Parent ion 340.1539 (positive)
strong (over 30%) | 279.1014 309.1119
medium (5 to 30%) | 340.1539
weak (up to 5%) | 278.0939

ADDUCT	[M+H]+
CANDIDATE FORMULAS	C20H21NO4 (-1.3 ppm), C11H23FN5O4P (-1.6 ppm), C15H30ClNOS2 (+2.6 ppm); 25 CHNOPSFCl formulas within 5 ppm
FORMULA	C20H21NO4
FRAGMENTS	309.1119 C19H17O4+; 279.1014 C18H15O3+
GROUPS	methoxy; tertiary amine; benzene ring
SMILES	COc1cc2c(cc1OC)-c1c3c(cc4c1C(C2)N(C)CC4)OCO3
NAME	L-dicentrine
REPORTED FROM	Stephania pierrei, Stephania abyssinica, Ocotea leucoxylon, among others
INSTRUMENT	Orbitrap ID-X
COLLISION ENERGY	NCE 20
